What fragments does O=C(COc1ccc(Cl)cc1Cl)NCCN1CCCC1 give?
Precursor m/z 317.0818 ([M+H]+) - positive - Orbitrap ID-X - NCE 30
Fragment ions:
| m/z (Th) | Height |
| ---: | ---: |
| 72.0806 | 329 |
| 84.0806 | 140 |
| 85.0521 | 233 |
| 98.0963 | 33 |
| 156.1257 | 45 |
| 210.0319 | 79 |
| 246.0085 | 999 |
| 317.0819 | 342 |
